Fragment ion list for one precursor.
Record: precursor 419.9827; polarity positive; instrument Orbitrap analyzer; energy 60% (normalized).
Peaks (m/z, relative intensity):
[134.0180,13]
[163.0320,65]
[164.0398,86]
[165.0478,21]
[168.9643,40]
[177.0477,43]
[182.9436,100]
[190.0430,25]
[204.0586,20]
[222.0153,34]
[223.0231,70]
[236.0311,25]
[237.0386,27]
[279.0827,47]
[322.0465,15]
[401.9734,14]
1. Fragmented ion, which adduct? [M+H]+
2. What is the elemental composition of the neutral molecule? C17H14BrN3OS2
3. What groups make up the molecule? ketone, aniline nitrogen, thioether, benzene ring, thiophene, pyrimidine, aryl bromide
4. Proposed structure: Nc1nc(SCC(=O)c2ccc(Br)cc2)nc2sc3c(c12)CCC3
